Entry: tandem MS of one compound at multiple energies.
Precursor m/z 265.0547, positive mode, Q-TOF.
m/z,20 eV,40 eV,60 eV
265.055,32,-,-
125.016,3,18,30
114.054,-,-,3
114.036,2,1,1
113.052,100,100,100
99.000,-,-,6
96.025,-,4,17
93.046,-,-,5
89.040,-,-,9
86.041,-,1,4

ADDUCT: [M+H]+
FRAGMENTS: 113.052 C5H6FN2+; 96.025 C5H3FN+
FORMULA: C13H10ClFN2O
SMILES: O=C(Cc1ccc(Cl)cc1)Nc1ccncc1F
NAME: 2-(4-chlorophenyl)-N-(3-fluoropyridin-4-yl)acetamide
